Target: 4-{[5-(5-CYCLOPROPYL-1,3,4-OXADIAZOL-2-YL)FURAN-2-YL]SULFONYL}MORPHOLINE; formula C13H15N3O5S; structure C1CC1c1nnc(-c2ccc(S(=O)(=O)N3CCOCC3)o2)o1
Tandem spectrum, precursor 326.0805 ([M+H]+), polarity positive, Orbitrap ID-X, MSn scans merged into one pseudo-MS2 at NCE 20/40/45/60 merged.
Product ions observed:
s, 30-100%: [326.080]
m, 5-30%: [163.050; 147.055; 88.075; 87.068; 86.060; 69.033; 57.057; 56.049]
w, 0-5%: [134.027; 84.044; 65.038]
